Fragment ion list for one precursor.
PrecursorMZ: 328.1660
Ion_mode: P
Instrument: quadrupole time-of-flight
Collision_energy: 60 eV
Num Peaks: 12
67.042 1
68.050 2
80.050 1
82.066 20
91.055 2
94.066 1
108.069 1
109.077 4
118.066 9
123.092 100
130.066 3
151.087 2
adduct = [M+H]+
formula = C18H21N3O3
smiles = Cc1nn(C)c(C)c1CC(=O)N1CC(CC(=O)O)c2ccccc21
name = 2-{1-[2-(1,3,5-trimethyl-1H-pyrazol-4-yl)acetyl]-2,3-dihydro-1H-indol-3-yl}acetic acid
